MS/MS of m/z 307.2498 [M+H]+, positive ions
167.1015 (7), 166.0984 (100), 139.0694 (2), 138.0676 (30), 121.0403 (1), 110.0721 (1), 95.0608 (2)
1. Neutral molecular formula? C17H30N4O
2. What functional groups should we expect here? urea, pyrazole
3. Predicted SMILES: CCC1CCC(N(C)C(=O)Nc2c(C)nn(CC)c2C)CC1
4. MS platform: Bruker timsTOF Pro 2
5. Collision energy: 40 eV
6. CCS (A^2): 186.3
